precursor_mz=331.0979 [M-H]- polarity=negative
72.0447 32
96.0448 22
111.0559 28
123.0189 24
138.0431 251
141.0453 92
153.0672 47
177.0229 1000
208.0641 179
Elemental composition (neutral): C16H17ClN4O2
Functional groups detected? amide; benzene ring; imidazole; aryl chloride
Structure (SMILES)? Cc1nc(C(=O)N(C)C(C)c2nc3cc(Cl)ccc3[nH]2)c(C)o1
Instrument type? Bruker timsTOF Pro 2
Which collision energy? 40 eV
Collision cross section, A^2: 192.7
